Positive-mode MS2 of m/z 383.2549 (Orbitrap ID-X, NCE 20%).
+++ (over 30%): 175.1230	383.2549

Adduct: [M+H]+
Candidate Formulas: C17H35FN2O6 (-0.8 ppm), C20H40ClFOS (+1.0 ppm), C26H32F2 (+1.1 ppm), C21H30N6O (-1.3 ppm), C18H39FN2OS2 (-3.0 ppm); 20 CHNOPSFCl formulas within 5 ppm
Formula: C21H30N6O
Groups: amide, primary amine, tertiary amine, aniline nitrogen, benzene ring, piperazine, pyrrolidine
Smiles: n1ccc(C2CN(C(=O)CCN3CCN(c4ccccc4)CC3)CC2N)n1C
